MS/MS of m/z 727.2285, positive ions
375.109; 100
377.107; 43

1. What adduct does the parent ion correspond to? [2M+Na]+
2. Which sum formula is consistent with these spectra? C17H21ClN2O4
3. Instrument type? Bruker timsTOF Pro 2
4. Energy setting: 20/40/60 eV combined
5. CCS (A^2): 256.9
